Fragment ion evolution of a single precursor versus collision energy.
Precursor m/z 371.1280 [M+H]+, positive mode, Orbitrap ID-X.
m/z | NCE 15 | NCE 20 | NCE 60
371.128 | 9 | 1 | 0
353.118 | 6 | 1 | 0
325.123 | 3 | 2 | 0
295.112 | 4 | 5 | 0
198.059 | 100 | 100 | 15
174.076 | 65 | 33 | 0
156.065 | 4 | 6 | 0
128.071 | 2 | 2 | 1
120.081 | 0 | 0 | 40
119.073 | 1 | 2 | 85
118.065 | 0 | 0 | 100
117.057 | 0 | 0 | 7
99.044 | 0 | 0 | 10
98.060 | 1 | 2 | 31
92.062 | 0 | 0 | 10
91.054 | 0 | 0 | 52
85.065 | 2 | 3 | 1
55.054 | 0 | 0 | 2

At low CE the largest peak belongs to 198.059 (C9H12NO2S+); by high CE, 118.065 (C8H8N+) is largest.
1. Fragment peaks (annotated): 198.059 C9H12NO2S+, 174.076 C7H12NO4+, 120.081 C8H10N+, 119.073 C8H9N+, 118.065 C8H8N+, 98.060 C5H8NO+, 91.054 C7H7+
2. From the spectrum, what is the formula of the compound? C16H22N2O6S
3. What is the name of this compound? 4-{[1-(3-methanesulfonamidophenyl)ethyl]carbamoyl}oxane-4-carboxylic acid
4. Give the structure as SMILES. CC(NC(=O)C1(C(=O)O)CCOCC1)c1cccc(NS(C)(=O)=O)c1
